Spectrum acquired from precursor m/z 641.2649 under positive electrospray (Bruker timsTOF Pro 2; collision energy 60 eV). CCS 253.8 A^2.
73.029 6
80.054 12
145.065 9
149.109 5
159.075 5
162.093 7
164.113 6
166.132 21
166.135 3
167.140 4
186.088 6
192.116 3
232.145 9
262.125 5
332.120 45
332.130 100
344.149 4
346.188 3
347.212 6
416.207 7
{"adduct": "[2M+Na]+", "neutral_mass": "309.1376", "formula": "C16H20FNO4", "smiles": "COCC1(NC(=O)c2ccc(C(=O)O)cc2F)CCCCC1"}
